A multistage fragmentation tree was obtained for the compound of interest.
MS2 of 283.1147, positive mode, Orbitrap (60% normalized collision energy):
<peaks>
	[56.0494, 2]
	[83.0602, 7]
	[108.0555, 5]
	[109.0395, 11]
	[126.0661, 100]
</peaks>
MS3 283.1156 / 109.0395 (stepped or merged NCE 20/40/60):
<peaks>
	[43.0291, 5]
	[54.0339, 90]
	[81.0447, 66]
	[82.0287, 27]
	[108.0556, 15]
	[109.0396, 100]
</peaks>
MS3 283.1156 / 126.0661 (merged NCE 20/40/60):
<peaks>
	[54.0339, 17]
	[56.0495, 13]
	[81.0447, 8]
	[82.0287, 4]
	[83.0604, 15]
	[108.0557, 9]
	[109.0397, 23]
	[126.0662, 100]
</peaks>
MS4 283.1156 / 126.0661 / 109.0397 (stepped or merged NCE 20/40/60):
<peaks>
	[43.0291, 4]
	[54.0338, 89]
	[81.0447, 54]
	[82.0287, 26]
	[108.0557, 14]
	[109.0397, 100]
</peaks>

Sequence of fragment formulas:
C10H15N6O4+, minus C5H10N4O3 gives C5H5N2O+
C10H15N6O4+, minus C5H7N3O3 gives C5H8N3O+, minus H3N gives C5H5N2O+
{"adduct": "[M+H]+", "formula": "C10H14N6O4", "name": "3'-Azido-3'-deoxy-5-methylcytidine", "smiles": "Cc1cn(C2OC(CO)C(N=[N+]=[N-])C2O)c(=O)nc1N"}
